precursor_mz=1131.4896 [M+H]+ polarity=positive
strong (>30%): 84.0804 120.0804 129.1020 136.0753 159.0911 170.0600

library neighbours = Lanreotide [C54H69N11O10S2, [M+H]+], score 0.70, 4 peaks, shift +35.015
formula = C57H70N12O9S2
fragments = 170.0600 C11H8NO+, 159.0911 C10H11N2+, 136.0753 C8H10NO+, 120.0804 C8H10N+
diagnostic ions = 159.0911 = tryptophan immonium, 136.0753 = tyrosine immonium, 120.0804 = phenylalanine immonium
class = Carboxylic acids and derivatives / Amino acids, peptides, and analogues
smiles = CC(C)C1NC(=O)C(CCCCN)NC(=O)C(Cc2c[nH]c3ccccc23)NC(=O)C(Cc2ccc(O)cc2)NC(=O)C(NC(=O)C(N)Cc2ccccc2)CSSCC(C(=O)NC(Cc2c[nH]c3ccccc23)C(N)=O)NC1=O
name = Vapreotide
instrument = Orbitrap ID-X
collision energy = stepped or merged NCE 20/30/60
